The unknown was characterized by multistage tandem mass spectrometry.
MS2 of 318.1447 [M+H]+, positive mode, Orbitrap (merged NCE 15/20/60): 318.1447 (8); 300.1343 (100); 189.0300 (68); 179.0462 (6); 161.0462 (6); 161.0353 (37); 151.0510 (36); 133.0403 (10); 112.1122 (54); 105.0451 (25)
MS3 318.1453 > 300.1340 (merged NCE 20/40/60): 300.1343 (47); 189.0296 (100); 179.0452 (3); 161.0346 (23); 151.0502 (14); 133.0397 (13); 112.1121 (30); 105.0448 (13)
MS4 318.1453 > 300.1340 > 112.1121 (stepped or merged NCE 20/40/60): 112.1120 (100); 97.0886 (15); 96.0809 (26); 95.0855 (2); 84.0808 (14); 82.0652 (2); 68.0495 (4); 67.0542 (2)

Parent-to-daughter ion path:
C16H20N3O4+ -(H2O)-> C16H18N3O3+ -(C9H4N2O3)-> C7H14N+
Write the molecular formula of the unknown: C16H19N3O4. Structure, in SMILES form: CC(C)(O)C1CCCN1C(=O)c1ccc2[nH]c(=O)c(=O)[nH]c2c1.
